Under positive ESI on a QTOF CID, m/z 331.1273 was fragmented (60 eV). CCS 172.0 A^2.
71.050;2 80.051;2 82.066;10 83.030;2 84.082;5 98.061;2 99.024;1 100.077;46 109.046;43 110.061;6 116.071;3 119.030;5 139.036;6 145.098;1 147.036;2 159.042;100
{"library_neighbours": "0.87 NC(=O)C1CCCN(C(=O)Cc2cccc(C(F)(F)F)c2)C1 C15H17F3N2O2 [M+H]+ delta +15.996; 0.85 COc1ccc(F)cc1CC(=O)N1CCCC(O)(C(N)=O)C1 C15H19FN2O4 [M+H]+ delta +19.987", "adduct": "[M+H]+", "candidate_formulas": "C17H21ClF2O2 (+0.6 ppm), C15H17F3N2O3 (+2.7 ppm), C19H20FO2P (+4.6 ppm), C10H15F5N6O (-8.3 ppm), C15H23O6P (-9.7 ppm); 66 CHNOPSFCl formulas within 10 ppm", "formula": "C15H17F3N2O3", "diagnostic_ions": "84.082 = tetrahydropyridinium (piperidine type)", "name": "3-hydroxy-1-{2-[4-(trifluoromethyl)phenyl]acetyl}piperidine-3-carboxamide", "smiles": "NC(=O)C1(O)CCCN(C(=O)Cc2ccc(C(F)(F)F)cc2)C1"}
